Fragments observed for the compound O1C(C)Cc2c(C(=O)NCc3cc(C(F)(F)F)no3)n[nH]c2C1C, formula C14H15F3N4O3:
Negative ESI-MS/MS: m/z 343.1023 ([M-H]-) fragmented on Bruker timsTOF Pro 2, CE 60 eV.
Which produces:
large (> 30 %)	107.0618
medium (5–30 %)	132.0570, 149.0710, 95.0246, 160.0522, 145.0214, 131.0610, 88.0007
